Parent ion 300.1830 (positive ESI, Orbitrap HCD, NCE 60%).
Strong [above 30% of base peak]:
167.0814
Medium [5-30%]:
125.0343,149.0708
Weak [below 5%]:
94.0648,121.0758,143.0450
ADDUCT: [M+H]+
FORMULA: C16H21N5O
SMILES: C(=O)(c1cn2c(n1)CCCC2)N1CCC(c2ccn[nH]2)CC1
